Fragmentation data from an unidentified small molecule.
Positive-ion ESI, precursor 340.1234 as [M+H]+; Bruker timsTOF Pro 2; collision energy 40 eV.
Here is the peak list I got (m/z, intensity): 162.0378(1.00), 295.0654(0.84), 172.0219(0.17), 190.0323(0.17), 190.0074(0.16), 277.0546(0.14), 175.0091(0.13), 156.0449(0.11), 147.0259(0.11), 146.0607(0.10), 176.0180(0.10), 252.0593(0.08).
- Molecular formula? C17H17N5OS
- Give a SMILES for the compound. s1cc(C(=O)Nc2cccc(CN(C)C)c2)nc1-c1cnccn1
